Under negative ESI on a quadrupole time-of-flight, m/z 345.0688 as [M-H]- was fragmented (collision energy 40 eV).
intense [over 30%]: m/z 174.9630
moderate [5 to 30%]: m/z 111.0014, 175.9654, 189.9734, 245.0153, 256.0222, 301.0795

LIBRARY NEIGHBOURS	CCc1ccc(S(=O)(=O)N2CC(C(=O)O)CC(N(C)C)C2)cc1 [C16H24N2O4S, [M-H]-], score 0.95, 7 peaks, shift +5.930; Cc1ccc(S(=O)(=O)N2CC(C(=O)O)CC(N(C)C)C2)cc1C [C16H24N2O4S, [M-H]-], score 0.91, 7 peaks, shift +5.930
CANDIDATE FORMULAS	C14H19ClN2O4S (+1.9 ppm), C17H18ClF3S (-2.6 ppm), C16H15F4O2P (+4.3 ppm); 117 CHNOPSFCl formulas within 10 ppm
FORMULA	C14H19ClN2O4S
FRAGMENTS	301.0795 C13H18ClN2O2S-, 256.0222 C11H11ClNO2S-, 174.9630 C6H4ClO2S-
RDBE	6
SMILES	c1ccc(Cl)cc1S(=O)(=O)N1CC(C(=O)O)CC(N(C)C)C1
NAME	1-(3-chlorobenzenesulfonyl)-5-(dimethylamino)piperidine-3-carboxylic acid
